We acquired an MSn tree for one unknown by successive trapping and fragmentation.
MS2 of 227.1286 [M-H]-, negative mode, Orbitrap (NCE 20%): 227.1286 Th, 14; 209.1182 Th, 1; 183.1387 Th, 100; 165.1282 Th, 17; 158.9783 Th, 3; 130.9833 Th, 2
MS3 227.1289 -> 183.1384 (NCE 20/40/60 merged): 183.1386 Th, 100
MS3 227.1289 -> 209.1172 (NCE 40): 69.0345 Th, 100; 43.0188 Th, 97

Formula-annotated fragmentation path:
C12H19O4- -(CO2)-> C11H19O2-
C12H19O4- -(H2O)-> C12H17O3-
Suggest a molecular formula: C12H20O4
npclassifier: Fatty acids > Fatty Acids and Conjugates > Dicarboxylic acids
Structural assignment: O=C(O)C=CCCCCCCCCC(=O)O
Compound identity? Traumatic acid
